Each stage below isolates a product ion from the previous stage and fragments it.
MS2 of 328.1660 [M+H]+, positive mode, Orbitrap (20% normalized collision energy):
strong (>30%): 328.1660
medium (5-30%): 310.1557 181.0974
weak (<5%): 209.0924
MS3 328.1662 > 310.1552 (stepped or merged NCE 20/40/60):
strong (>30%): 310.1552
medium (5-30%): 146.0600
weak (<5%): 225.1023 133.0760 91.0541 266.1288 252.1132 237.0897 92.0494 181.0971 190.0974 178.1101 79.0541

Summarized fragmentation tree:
C18H22N3O3+ -(H2O)-> C18H20N3O2+
{"formula": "C18H21N3O3", "smiles": "COc1ccc(C)cc1NC(=O)c1cc(N2CCOCC2)ccn1"}
